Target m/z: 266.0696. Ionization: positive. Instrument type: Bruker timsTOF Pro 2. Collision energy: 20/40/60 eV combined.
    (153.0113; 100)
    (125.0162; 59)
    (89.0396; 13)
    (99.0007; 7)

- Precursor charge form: [M+H]+
- Composition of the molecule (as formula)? C12H12ClN3O2
- Structure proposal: c1(CNC(=O)c2ccc(C)c(Cl)c2)noc(C)n1
